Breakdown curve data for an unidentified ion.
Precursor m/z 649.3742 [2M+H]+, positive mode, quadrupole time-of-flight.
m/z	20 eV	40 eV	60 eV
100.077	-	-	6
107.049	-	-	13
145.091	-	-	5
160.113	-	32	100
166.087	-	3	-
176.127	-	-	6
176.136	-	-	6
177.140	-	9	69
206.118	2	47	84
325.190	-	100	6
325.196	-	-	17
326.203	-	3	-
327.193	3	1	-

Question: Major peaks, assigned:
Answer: 325.190 C20H25N2O2+; 206.118 C12H16NO2+; 177.140 C11H17N2+; 160.113 C11H14N+; 107.049 C7H7O+
Question: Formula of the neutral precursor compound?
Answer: C20H24N2O2
Question: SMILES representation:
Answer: CC1CN(C)c2ccccc2CN1C(=O)CCc1ccc(O)cc1
Question: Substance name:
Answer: 1-(1,3-dimethyl-2,3,4,5-tetrahydro-1H-1,4-benzodiazepin-4-yl)-3-(4-hydroxyphenyl)propan-1-one
